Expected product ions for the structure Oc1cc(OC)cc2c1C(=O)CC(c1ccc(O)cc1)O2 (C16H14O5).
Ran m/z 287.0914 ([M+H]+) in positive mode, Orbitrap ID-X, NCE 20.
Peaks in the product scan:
strong (>30%): 147.044 [C9H7O2+] 167.034 [C8H7O4+] 287.092 [C16H15O5+]
medium (5-30%): 185.045
